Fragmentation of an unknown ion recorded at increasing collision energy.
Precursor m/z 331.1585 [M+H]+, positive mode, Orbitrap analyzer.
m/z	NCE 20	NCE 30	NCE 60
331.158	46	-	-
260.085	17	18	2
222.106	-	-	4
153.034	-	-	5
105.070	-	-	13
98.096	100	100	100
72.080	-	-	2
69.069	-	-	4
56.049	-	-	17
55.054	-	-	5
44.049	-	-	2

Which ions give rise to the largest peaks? 260.085 C13H14N3OS+, 105.070 C8H9+, 98.096 C6H12N+, 56.049 C3H6N+. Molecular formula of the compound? C17H22N4OS. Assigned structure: Cc1ccccc1Cc1n[nH]c(SCCN2CCCC2)nc1=O.
